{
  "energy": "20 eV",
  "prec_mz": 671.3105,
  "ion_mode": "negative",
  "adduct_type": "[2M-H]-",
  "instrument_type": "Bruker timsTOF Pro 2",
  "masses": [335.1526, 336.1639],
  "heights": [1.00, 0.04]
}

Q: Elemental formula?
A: C19H20N4O2
Q: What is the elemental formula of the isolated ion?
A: C38H39N8O4-
Q: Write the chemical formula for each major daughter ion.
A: 335.1526 C19H19N4O2-
Q: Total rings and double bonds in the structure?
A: 12
